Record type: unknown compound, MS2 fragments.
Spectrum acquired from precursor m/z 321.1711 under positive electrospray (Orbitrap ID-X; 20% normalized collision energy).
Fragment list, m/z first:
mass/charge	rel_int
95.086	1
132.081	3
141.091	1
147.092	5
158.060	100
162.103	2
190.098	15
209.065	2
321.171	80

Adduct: [M+H]+
Formula: C19H20N4O
Smiles: Cn1c(C(=O)NC2CCN(c3ccccn3)C2)cc2ccccc21
